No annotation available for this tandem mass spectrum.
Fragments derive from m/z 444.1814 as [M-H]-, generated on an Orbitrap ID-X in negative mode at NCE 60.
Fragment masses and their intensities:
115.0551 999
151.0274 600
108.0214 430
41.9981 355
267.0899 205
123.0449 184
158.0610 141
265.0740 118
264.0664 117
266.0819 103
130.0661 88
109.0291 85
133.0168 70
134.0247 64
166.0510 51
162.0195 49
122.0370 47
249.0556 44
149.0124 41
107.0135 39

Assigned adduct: [M-H]-. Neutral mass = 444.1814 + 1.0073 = 445.1887 Da.
How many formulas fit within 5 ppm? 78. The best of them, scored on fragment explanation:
C27H27NO5 -0.6 ppm, 100%
C22H28ClN5O3 +1.4 ppm, 100%
C21H28N5O4P +1.8 ppm, 100%
C20H27N7O3S -2.1 ppm, 100%
Tie-break: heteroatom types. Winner C27H27NO5 (-0.6 ppm, RDBE 15); runner-up C22H28ClN5O3 needs more element kinds.
Subformula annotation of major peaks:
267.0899 C16H13NO3-, loss of C11H13O2
266.0819 C16H12NO3-, loss of C11H14O2
265.0740 C16H11NO3-, loss of C11H15O2
264.0664 C16H10NO3-, loss of C11H16O2
158.0610 C10H8NO-, loss of C17H18O4
130.0661 C9H8N-, loss of C18H18O5
123.0449 C7H7O2-, loss of C20H19NO3
115.0551 C9H7-, loss of C18H19NO5
41.9981 CNO-, loss of C26H26O4; cyanate
Fragment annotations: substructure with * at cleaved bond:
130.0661 *NC1(*)Cc2ccccc2C1
123.0449 *Oc1cc(*)ccc1OC
115.0551 *C1(*)Cc2ccccc2C1
Compound: COc1ccc(C(=O)NC2(C(=O)O)Cc3ccccc3C2)cc1OCCc1cccc(C)c1; Formula: C27H27NO5
